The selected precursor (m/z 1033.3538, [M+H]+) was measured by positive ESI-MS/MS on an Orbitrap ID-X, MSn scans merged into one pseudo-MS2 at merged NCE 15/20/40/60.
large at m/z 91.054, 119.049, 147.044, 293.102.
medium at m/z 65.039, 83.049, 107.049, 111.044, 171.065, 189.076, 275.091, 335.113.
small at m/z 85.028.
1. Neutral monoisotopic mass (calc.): 1032.3475
2. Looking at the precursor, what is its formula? C49H61O24+
3. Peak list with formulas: 189.076 C8H13O5+; 171.065 C8H11O4+; 147.044 C9H7O2+; 119.049 C8H7O+; 111.044 C6H7O2+; 107.049 C7H7O+; 91.054 C7H7+; 65.039 C5H5+
4. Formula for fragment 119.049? C8H7O+
5. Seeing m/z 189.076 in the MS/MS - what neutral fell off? C41H48O19
6. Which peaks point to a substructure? 147.044 = coumaroyl acylium, 107.049 = hydroxybenzyl, 91.054 = benzyl/tropylium
7. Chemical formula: C49H60O24
8. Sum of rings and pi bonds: 20
9. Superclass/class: Carbohydrates and carbohydrate conjugates
10. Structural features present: ester; ketone; phenol; alcohol; benzene ring
11. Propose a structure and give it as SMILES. CC(=O)OC1C(C)OC(OC2C(C)OC(OC3C(C)OC(c4c(O)cc(OC5OC(CO)C(O)C5O)c(C(=O)CCc5ccc(O)cc5)c4O)C(O)C3O)C(O)C2OC(=O)C=Cc2ccc(O)cc2)C(O)C1O
